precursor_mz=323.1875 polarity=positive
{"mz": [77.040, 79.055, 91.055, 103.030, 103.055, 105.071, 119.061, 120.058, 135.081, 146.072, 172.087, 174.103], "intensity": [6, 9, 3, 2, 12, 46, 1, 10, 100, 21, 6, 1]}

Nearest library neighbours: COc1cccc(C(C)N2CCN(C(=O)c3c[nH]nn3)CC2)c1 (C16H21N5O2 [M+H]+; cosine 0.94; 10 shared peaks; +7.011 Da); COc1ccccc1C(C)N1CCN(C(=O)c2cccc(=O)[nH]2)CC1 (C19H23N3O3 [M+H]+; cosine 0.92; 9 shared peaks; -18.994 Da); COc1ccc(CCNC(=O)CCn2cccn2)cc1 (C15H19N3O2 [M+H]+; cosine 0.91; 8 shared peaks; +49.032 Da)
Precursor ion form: [M+H]+
Which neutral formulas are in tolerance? C19H22N4O (+2.7 ppm), C13H24F2N4O3 (-4.4 ppm), C13H27ClN4O3 (+9.5 ppm); 24 CHNOPSFCl formulas within 10 ppm
Molecular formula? C19H22N4O
What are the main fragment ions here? 146.072 C8H8N3+; 135.081 C9H11O+; 105.071 C8H9+; 103.055 C8H7+; 79.055 C6H7+
Lost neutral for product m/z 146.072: C11H15NO
Ring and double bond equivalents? 11
Which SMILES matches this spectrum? COc1ccc(CCN2CCN(c3cc(C#N)ccn3)CC2)cc1
MS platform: Bruker timsTOF Pro 2
Energy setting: 40 eV
Collision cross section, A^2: 184.1
